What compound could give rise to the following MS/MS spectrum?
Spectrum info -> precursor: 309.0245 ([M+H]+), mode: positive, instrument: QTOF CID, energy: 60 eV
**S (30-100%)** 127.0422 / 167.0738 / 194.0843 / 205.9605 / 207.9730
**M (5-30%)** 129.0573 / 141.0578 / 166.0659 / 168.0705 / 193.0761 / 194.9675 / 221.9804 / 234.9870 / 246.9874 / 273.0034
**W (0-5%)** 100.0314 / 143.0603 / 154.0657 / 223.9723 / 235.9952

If [M+H]+ is correct, the neutral compound is 309.0245 - 1.0073 = 308.0172 Da.
The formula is C13H13BrN2O2 (+3.8 ppm, RDBE 8).
Taking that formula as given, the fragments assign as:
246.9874 C11H8BrN2+, loss of C2H6O2
221.9804 C9H7BrN2+, loss of C4H7O2
205.9605 C9H5BrN+, loss of C4H9NO2
194.0843 C13H10N2+, loss of BrH4O2
193.0761 C13H9N2+, loss of BrH5O2
168.0705 C11H8N2+, loss of C2H6BrO2
127.0422 C9H5N+, loss of C4H9BrNO2
Compound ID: 1-(6-bromoquinolin-2-yl)pyrrolidine-3,4-diol; molecular formula C13H13BrN2O2; SMILES OC1CN(c2ccc3cc(Br)ccc3n2)CC1O
